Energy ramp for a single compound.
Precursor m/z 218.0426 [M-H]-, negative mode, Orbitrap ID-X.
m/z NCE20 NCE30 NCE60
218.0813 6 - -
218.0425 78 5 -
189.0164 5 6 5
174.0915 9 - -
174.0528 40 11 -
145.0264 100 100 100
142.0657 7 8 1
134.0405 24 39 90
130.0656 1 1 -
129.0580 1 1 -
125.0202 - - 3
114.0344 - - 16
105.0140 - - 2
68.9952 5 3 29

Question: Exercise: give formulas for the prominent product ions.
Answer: 174.0528 C8H7F3N-, 145.0264 C7H4F3-, 134.0405 C8H5FN-, 114.0344 C8H4N-, 68.9952 CF3-
Question: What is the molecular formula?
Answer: C9H8F3NO2
Question: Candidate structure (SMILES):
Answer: O=C(O)CNc1ccccc1C(F)(F)F
